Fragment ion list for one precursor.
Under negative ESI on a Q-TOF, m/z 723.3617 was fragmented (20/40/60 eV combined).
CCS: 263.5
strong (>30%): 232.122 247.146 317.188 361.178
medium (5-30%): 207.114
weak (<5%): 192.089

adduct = [2M-H]-
formula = C19H26N2O5
smiles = COc1ccc(NC(=O)C(C)(C)C(=O)O)cc1NC(=O)C1CCCCC1
